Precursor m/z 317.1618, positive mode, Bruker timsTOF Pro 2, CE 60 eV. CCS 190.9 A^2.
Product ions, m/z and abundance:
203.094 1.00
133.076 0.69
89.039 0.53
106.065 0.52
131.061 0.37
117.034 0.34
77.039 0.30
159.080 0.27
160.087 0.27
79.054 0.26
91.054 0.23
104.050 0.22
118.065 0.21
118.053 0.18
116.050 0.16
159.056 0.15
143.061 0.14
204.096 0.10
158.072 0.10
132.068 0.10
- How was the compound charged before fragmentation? [M+H]+
- Calculated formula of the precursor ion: C16H21N4O3+
- What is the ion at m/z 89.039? C7H5+
- Anyone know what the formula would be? C16H20N4O3
- Which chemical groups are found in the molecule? amide; alcohol; benzene ring
- Enter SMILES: Cc1cc(C(=O)NC2(CO)CCOCC2)ccc1-n1cncn1
- Exam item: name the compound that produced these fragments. N-[4-(hydroxymethyl)oxan-4-yl]-3-methyl-4-(1H-1,2,4-triazol-1-yl)benzamide
